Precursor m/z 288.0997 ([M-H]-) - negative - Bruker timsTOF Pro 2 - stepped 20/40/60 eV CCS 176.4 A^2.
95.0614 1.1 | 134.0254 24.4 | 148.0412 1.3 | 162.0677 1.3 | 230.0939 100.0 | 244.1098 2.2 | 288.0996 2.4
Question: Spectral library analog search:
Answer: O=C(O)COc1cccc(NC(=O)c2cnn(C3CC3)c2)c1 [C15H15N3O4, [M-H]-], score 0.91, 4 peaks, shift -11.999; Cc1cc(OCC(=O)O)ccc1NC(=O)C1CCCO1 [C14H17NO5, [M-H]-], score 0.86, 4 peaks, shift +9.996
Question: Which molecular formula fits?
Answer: C14H15N3O4
Question: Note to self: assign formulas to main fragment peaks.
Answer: 230.0939 C12H12N3O2-, 134.0254 C7H4NO2-
Question: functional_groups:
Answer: carboxylic acid, amide, benzene ring, pyrazole
Question: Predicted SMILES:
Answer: Cc1cc(C(=O)Nc2cccc(OCC(=O)O)c2)n(C)n1
